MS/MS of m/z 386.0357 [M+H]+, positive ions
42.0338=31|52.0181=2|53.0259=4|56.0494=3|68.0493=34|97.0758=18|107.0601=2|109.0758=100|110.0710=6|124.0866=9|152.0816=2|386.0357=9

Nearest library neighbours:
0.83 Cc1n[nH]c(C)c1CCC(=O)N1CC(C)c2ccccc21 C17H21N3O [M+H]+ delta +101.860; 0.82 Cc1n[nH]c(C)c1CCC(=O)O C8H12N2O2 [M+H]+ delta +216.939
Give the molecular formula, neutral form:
C14H16IN3O2
Ion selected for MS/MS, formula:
C14H17IN3O2+
Identify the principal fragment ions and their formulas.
124.0866 C6H10N3+; 110.0710 C5H8N3+; 109.0758 C6H9N2+; 97.0758 C5H9N2+; 42.0338 C2H4N+
Compound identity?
N-[(1,3-dimethyl-1H-pyrazol-4-yl)methyl]-2-(4-iodophenoxy)acetamide
Structure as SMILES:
Cc1nn(C)cc1CNC(=O)COc1ccc(I)cc1
Instrument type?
Orbitrap ID-X, MSn scans merged into one pseudo-MS2
CE:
stepped or merged NCE 20/30/40/60
